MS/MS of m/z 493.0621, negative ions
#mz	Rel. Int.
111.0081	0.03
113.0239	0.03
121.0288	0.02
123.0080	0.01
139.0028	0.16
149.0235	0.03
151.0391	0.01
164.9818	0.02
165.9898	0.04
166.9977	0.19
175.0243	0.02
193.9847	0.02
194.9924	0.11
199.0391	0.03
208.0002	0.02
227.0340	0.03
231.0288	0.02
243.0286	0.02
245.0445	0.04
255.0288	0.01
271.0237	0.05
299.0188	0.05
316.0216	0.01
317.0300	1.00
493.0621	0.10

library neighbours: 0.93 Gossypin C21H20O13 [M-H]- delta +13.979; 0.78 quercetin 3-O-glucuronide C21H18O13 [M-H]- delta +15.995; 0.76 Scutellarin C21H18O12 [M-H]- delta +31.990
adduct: [M-H]-
formula: C21H18O14
fragments: 317.0300 C15H9O8-, 299.0188 C15H7O7-, 271.0237 C14H7O6-, 139.0028 C6H3O4-, 111.0081 C5H3O3-
class: Phenylpropanoids and polyketides > Flavonoids
smiles: O=C(O)C1OC(Oc2c(O)cc(O)c3c(=O)c(O)c(-c4ccc(O)c(O)c4)oc23)C(O)C(O)C1O
name: Hibifolin
main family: Malvaceae
instrument: Orbitrap ID-X
collision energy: stepped or merged NCE 20/30/60
